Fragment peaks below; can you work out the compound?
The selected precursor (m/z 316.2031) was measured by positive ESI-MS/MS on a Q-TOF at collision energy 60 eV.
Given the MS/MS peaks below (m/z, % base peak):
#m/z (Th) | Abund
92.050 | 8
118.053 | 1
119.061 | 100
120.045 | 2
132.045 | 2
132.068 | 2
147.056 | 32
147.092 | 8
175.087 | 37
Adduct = [M+H]+
Formula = C18H25N3O2
Smiles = CCn1c(=O)n(CC(=O)N2CCCC2C(C)C)c2ccccc21
